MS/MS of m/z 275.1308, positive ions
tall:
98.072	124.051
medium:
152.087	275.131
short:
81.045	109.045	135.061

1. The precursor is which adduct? [M+H]+
2. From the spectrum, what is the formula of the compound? C14H15FN4O
3. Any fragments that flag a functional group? 109.045 = fluorobenzyl
4. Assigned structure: Cn1nccc1NC(=O)NC1CC1c1ccc(F)cc1
5. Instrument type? Bruker timsTOF Pro 2
6. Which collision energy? 20 eV
7. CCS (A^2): 164.1
